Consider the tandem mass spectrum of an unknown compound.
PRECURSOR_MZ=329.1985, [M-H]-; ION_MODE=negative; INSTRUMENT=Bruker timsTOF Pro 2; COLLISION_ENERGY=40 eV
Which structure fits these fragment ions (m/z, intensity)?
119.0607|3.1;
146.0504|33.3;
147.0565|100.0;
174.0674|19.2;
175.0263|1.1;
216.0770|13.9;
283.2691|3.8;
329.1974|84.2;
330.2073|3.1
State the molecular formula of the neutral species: C18H26N4O2. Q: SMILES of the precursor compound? C(C(=O)NC(C)CN1CCC(C)CC1)c1ccc2[nH]c(=O)[nH]c2c1.
